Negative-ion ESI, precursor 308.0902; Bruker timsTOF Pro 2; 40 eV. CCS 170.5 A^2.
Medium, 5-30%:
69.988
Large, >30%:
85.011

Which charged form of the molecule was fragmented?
[M-H]-
Possible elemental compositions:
C14H19N3OS2 (+1.7 ppm), C19H16FNS (-4.1 ppm), C12H10F3N7 (+8.1 ppm); 49 CHNOPSFCl formulas within 10 ppm
So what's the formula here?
C14H19N3OS2
Formula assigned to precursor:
C14H18N3OS2-
State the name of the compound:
N-[2,2-dimethyl-1-(thiophen-2-yl)propyl]-4-ethyl-1,2,3-thiadiazole-5-carboxamide
Canonical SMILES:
CCc1nnsc1C(=O)NC(c1cccs1)C(C)(C)C
